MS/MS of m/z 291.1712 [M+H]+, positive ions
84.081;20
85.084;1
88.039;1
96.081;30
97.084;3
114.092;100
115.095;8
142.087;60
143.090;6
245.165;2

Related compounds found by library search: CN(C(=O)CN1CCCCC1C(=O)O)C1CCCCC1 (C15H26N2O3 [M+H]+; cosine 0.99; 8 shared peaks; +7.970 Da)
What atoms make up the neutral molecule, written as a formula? C16H22N2O3
Elemental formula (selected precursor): C16H23N2O3+
Which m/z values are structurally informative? 84.081 = tetrahydropyridinium (piperidine type)
Molecular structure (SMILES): c1ccc(N(CC)C(=O)CN2CCCCC2C(=O)O)cc1
Instrument: Bruker timsTOF Pro 2
Collision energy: 40 eV
CCS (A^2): 168.4
